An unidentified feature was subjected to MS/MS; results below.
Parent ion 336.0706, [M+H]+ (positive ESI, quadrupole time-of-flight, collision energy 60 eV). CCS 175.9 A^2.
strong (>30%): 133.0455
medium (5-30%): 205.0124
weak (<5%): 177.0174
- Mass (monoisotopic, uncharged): 335.0628
- Fragment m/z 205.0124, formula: C11H6FOS+
- Write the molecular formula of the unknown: C16H14FNO4S
- Which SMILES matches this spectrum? O=C(O)C1COCCN1C(=O)c1ccc(-c2ccc(F)cc2)s1
